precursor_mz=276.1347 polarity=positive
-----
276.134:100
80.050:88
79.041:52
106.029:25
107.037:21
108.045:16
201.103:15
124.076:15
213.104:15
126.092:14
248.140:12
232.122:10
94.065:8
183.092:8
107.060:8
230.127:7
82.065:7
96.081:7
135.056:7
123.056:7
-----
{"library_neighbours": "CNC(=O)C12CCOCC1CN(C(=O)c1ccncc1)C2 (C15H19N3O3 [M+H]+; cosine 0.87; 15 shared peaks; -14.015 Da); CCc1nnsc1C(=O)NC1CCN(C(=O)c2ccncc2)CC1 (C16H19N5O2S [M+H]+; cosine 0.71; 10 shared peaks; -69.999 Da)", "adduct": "[M+H]+", "formula": "C14H17N3O3", "name": "(3aR,7aR)-2-(pyridine-4-carbonyl)-octahydropyrano[3,4-c]pyrrole-7a-carboxamide", "smiles": "NC(=O)C12CCOCC1CN(C(=O)c1ccncc1)C2", "instrument": "Bruker timsTOF Pro 2", "collision_energy": "40 eV", "ccs": "166.6"}
